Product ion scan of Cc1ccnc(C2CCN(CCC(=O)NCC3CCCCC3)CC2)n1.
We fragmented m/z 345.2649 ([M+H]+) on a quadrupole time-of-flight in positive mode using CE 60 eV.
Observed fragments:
strong (>30%): 147.0921
medium (5-30%): 70.0656 96.0811 132.0686 145.0764 146.0838 159.0922 161.1080 190.1342
weak (<5%): 131.0610 135.0918 162.1071
Collision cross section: 198.3
